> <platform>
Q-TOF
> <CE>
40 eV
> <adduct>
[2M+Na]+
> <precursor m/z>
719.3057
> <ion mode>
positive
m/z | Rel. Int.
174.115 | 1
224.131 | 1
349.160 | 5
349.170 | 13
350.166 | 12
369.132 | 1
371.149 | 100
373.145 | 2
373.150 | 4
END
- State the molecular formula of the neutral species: C20H20N4O2
- State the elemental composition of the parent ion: C40H40N8NaO4+
- Any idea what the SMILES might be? CCc1noc2ncc(C(=O)N3CCN(C4CC4)c4ccccc43)cc12
